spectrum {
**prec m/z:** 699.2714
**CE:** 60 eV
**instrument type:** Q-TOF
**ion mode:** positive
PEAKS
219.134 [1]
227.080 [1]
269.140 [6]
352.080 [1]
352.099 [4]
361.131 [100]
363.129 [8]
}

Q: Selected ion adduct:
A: [2M+Na]+
Q: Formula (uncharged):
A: C15H22N4O3S
Q: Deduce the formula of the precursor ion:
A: C30H44N8NaO6S2+
Q: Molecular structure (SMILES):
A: O=C(c1n[nH]c2c1CCC2)N1CCCC(N2CCCS2(=O)=O)C1
